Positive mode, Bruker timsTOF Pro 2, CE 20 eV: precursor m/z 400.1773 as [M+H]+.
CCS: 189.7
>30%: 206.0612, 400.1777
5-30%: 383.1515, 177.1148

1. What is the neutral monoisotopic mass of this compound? 399.1695
2. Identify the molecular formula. C23H21N5O2
3. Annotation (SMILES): c1(-c2ccccc2C(=O)N2CCCC(c3n[nH]cc3C(N)=O)C2)ccccc1C#N
